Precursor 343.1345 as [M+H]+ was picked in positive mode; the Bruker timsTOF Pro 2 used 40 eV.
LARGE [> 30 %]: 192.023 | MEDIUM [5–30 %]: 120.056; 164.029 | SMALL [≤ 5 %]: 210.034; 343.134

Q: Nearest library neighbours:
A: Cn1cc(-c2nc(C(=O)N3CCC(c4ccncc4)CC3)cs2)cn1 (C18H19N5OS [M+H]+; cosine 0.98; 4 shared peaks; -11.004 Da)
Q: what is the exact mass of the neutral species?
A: 342.1263
Q: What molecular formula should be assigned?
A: C16H18N6OS
Q: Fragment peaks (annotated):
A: 192.023 C8H6N3OS+; 164.029 C7H6N3S+; 120.056 C6H6N3+
Q: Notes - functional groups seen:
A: amide; piperidine; imidazole; pyrazole; thiazole
Q: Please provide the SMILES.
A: Cn1cc(-c2nc(C(=O)N3CCC(c4ncc[nH]4)CC3)cs2)cn1
